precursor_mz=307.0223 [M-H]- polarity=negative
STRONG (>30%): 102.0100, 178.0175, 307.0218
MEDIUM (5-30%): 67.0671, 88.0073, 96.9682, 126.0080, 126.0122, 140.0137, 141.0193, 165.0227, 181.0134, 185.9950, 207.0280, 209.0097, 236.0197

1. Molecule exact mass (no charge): 308.0289
2. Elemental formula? C13H12N2O3S2
3. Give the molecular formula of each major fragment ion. 236.0197 C11H10NOS2-, 102.0100 C7H2O-
4. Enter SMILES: CCN(c1ccc(O)cc1)S(=O)(=O)c1ccc(C#N)s1
5. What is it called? 5-cyano-N-ethyl-N-(4-hydroxyphenyl)thiophene-2-sulfonamide
6. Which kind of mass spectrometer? Bruker timsTOF Pro 2
7. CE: stepped 20/40/60 eV
8. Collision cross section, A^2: 158.7
